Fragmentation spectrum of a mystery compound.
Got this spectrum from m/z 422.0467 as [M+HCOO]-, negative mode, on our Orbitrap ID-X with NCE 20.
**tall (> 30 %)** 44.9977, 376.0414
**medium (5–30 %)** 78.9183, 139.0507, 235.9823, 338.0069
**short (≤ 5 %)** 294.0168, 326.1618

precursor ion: C16H17BrN5O4-
neutral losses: CH2O2 (formic acid from the adduct) to 376.0414
formula: C15H16BrN5O2
groups: lactam; urea; benzene ring; pyrazole; aryl bromide
smiles: CN1CCC(NC(=O)Nc2cnn(-c3ccccc3Br)c2)C1=O
